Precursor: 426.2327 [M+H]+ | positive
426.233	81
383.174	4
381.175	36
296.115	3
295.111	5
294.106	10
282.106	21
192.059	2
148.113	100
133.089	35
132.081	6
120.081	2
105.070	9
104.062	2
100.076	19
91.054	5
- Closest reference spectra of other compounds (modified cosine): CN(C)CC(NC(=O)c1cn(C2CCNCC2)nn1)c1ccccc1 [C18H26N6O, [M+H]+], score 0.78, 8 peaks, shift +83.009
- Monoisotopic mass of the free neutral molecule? 425.2249
- Elemental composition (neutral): C23H31N5OS
- Index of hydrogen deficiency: 11
- 2D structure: Cc1sc2nc(CN3CCOCC3)nc(NC(CN(C)C)c3ccccc3)c2c1C
- Instrument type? Bruker timsTOF Pro 2
- Collision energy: 20/40/60 eV combined
- CCS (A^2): 203.9
